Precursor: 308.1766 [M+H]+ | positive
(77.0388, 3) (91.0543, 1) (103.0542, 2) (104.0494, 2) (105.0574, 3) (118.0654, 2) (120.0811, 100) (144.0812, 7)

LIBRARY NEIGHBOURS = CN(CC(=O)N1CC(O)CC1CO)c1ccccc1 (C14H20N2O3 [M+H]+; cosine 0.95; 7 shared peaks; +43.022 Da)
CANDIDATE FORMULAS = C19H21N3O (+2.8 ppm), C9H19F2N9O (+4.1 ppm), C15H27ClFNO2 (-6.9 ppm); 16 CHNOPSFCl formulas within 10 ppm
FORMULA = C19H21N3O
FRAGMENTS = 144.0812 C10H10N+, 120.0811 C8H10N+, 105.0574 C7H7N+, 77.0388 C6H5+
SMILES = CN(CC(=O)NCCc1c[nH]c2ccccc12)c1ccccc1
INSTRUMENT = Bruker timsTOF Pro 2
COLLISION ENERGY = 40 eV
CCS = 171.7
